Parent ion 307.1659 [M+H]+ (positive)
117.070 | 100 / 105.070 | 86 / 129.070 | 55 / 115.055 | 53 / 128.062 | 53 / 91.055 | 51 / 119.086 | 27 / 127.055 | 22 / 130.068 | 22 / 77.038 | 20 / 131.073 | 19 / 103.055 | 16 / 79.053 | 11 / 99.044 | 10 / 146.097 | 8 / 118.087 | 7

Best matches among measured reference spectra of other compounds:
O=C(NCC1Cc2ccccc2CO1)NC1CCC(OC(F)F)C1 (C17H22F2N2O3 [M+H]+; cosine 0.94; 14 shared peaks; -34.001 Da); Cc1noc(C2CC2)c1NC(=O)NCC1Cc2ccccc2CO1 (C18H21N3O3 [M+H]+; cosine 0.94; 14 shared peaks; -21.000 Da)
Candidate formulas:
C16H22N2O4 (+2.2 ppm), C11H23ClN6O2 (+5.0 ppm), C7H21F3N8S (+7.9 ppm); 24 CHNOPSFCl formulas within 10 ppm
Give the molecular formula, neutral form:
C16H22N2O4
Are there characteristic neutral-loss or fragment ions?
91.055 = benzyl/tropylium, 77.038 = phenyl
Which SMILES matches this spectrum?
O=C(NCC1COCCO1)NCC1Cc2ccccc2CO1
Instrument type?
Bruker timsTOF Pro 2
Which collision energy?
60 eV
CCS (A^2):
172.2
